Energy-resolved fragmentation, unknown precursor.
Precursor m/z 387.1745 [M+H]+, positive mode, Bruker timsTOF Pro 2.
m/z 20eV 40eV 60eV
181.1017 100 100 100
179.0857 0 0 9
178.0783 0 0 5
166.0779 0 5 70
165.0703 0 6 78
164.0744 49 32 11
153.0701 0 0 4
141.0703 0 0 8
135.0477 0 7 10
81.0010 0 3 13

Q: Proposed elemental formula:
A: C21H26N2O3S
Q: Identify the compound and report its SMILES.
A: Cc1cc(CNC(=O)N2CCS(=O)(=O)CC(C)C2)ccc1-c1ccccc1
Q: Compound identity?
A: 6-methyl-N-({2-methyl-[1,1'-biphenyl]-4-yl}methyl)-1,1-dioxo-1lambda6,4-thiazepane-4-carboxamide
